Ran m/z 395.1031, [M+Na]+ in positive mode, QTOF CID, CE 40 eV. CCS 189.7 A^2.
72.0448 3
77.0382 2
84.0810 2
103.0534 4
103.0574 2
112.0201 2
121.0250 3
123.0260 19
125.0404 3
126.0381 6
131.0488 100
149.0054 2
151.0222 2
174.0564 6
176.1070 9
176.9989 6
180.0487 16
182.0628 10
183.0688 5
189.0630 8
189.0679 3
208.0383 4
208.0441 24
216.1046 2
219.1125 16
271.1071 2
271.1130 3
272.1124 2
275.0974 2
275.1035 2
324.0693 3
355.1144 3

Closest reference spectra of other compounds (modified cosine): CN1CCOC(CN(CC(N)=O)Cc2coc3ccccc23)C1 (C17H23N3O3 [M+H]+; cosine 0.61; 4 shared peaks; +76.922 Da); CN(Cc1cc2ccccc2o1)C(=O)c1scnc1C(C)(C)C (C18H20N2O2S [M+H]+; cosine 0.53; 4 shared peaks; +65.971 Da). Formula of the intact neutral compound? C19H20N2O4S. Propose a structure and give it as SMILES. CN1C(=O)CC(C(=O)NCCc2ccc(C(=O)O)cc2)C1c1cccs1.
